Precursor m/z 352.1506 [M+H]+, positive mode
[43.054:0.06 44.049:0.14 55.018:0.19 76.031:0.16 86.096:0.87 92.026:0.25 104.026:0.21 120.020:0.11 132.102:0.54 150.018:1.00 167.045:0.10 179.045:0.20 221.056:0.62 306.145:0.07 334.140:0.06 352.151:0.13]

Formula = C16H21N3O6
Precursor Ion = C16H22N3O6+
Fragments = 221.056 C10H9N2O4+; 150.018 C7H4NO3+; 86.096 C5H12N+
Smiles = CC(C)CC(NC(=O)CCNC(=O)c1ccc([N+](=O)[O-])cc1)C(=O)O
Instrument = Orbitrap ID-X, MSn scans merged into one pseudo-MS2
Collision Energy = stepped or merged NCE 15/20/40/60
